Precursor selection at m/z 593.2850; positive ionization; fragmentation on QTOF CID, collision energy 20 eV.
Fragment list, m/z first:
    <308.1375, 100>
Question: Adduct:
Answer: [2M+Na]+
Question: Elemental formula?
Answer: C16H19N3O2
Question: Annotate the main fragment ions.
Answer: 308.1375 C16H19N3NaO2+
